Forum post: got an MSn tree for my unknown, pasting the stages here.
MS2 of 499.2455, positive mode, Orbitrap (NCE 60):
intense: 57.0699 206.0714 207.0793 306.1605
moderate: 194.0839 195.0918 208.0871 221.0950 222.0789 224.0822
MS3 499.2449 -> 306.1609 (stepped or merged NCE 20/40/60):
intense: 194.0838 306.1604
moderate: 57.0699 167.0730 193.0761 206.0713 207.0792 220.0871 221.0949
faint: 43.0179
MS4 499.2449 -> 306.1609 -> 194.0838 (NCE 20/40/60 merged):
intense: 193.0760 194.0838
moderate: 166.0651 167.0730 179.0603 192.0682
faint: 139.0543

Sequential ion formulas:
C28H31N6O3+ -(C9H11N3O2)-> C19H20N3O+ -(C6H10NO)-> C13H10N2+
- Adduct: [M+H]+
- Best-fit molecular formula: C28H30N6O3
- Which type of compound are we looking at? Organoheterocyclic compounds > Benzodiazepines > 1,4-benzodiazepines
- Tentative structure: CNc1cccc(NC(=O)NC2N=C(c3ccccn3)c3ccccc3N(CC(=O)C(C)(C)C)C2=O)c1
- Putative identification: Sograzepide
